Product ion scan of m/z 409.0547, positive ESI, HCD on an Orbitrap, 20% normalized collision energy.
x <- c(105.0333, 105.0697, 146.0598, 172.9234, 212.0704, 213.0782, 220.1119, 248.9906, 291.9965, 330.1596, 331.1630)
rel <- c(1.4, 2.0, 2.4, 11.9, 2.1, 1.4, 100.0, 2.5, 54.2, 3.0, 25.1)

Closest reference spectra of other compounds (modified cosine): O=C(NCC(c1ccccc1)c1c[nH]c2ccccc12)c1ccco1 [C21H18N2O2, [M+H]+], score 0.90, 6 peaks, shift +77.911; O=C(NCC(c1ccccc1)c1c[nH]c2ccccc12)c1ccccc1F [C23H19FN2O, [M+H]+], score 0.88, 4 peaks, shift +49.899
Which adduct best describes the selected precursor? [M+H]+
State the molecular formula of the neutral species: C21H17BrN2O2
Interpreted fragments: 291.9965 C13H11BrNO2+, 220.1119 C16H14N+, 172.9234 C5H2BrO2+
Rings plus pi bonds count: 14
Structure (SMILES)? O=C(NCC(c1ccccc1)c1c[nH]c2ccccc12)c1ccc(Br)o1
